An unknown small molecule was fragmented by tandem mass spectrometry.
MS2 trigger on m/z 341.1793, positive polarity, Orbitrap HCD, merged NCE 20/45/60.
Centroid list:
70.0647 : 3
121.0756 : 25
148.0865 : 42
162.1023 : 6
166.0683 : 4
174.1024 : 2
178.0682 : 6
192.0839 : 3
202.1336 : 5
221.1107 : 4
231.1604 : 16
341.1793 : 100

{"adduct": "[M+H]+", "neutral_mass": "340.1722", "precursor_ion": "C19H25N4S+", "fragments": "231.1604 C13H19N4+; 178.0682 C10H12NS+; 162.1023 C9H12N3+; 148.0865 C8H10N3+; 121.0756 C7H9N2+", "formula": "C19H24N4S", "rdbe": "10", "groups": "tertiary amine, aniline nitrogen, piperidine, thiophene, pyrimidine", "smiles": "c1csc2c1CN(C1CCN(c3cc(C4CC4)ncn3)CC1)CC2"}
